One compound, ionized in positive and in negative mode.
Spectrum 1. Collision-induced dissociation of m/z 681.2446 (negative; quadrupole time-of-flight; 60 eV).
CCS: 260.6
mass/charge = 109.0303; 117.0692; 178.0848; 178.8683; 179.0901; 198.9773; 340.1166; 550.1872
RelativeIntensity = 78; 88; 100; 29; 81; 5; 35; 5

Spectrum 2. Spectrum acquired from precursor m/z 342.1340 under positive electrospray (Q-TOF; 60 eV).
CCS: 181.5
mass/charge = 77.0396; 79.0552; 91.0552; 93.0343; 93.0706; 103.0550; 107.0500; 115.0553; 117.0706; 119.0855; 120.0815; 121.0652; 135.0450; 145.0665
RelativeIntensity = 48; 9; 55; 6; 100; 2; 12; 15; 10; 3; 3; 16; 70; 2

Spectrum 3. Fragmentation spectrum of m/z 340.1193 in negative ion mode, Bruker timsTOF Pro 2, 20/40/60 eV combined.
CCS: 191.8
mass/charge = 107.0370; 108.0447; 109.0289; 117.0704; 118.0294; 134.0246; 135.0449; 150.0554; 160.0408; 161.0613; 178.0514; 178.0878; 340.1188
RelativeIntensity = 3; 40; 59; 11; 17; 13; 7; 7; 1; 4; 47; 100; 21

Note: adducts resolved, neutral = 341.1259 from 681.2446 as [2M-H]-, 341.1267 from 342.1340 as [M+H]+, 341.1266 from 340.1193 as [M-H]-.
{"formula": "C19H19NO5", "fragments": "from the [M+H]+ precursor, 135.0450 C8H7O2+, 121.0652 C8H9O+, 93.0706 C7H9+, 91.0552 C7H7+, 77.0396 C6H5+", "smiles": "c1cc(C)cc(C(CC(=O)O)NC(=O)C2COc3ccccc3O2)c1"}
